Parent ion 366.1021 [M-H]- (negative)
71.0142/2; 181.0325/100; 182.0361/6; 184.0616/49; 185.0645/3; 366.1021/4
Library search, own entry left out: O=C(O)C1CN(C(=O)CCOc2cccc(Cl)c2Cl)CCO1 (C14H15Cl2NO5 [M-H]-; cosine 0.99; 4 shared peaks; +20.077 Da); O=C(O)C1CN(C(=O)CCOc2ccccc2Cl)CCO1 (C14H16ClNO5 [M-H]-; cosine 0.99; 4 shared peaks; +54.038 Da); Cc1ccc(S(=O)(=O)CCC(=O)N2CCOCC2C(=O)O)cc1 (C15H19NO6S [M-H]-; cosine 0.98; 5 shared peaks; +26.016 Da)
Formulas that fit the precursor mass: C17H21NO6S (+1.1 ppm), C15H23F2NO3S2 (+1.7 ppm), C12H19ClF5N3O2 (+2.1 ppm), C10H19ClFN9OS (-3.3 ppm); 105 CHNOPSFCl formulas within 10 ppm
Empirical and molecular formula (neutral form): C17H21NO6S
Main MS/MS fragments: 184.0616 C8H10NO4-, 181.0325 C9H9O2S-
Structure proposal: O=C(O)C1COCCN1C(=O)CCS(=O)(=O)c1ccc2c(c1)CCC2
Instrument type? Bruker timsTOF Pro 2
Energy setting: 20 eV
Collision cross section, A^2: 177.7
